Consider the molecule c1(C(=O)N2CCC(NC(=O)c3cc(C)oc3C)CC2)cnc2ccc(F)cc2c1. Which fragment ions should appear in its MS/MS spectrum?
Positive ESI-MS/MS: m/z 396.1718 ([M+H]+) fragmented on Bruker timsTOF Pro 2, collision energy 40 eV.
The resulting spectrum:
81.0343 <4> 123.0449 <100> 146.0412 <7> [C9H5FN+] 174.0363 <11> [C10H5FNO+] 176.0515 <3> [C10H7FNO+]
